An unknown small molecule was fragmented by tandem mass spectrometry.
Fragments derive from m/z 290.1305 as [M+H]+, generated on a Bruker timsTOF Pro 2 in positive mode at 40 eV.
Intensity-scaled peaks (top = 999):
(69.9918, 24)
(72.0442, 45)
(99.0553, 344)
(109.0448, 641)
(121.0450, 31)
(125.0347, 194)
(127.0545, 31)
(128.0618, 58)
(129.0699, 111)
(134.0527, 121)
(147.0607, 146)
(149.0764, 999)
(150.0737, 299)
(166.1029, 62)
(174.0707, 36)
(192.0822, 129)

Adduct [M+H]+ -> M = 290.1305 - 1.0073 = 289.1232 Da
Searched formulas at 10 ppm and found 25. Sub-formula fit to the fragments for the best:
C15H16FN3O2 +2.0 ppm, 89%
C8H13F2N9O +7.3 ppm, 83%
C12H20FN3O2S -9.7 ppm, 77%
The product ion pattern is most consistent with C15H16FN3O2 (mass error +2.0 ppm, RDBE 9).
Assigned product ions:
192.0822 C11H11FNO+, loss of C4H6N2O
149.0764 C10H10F+, loss of C5H7N3O2
147.0607 C10H8F+, loss of C5H9N3O2
134.0527 C9H7F+, loss of C6H10N3O2
125.0347 C5H5N2O2+, loss of C10H12FN
109.0448 C7H6F+, loss of C8H11N3O2; fluorobenzyl
99.0553 C4H7N2O+, loss of C11H10FNO
Observed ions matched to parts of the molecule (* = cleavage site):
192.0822 *C(=O)N1CCc2cccc(F)c2C1C
149.0764 *CCc1cccc(F)c1C(*)C
147.0607 *CCc1cccc(F)c1C(*)C
134.0527 *Cc1cccc(F)c1C(*)C
Top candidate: 8-fluoro-1-methyl-N-(5-methyl-1,2-oxazol-3-yl)-1,2,3,4-tetrahydroisoquinoline-2-carboxamide, C15H16FN3O2, SMILES Cc1cc(NC(=O)N2CCc3cccc(F)c3C2C)no1
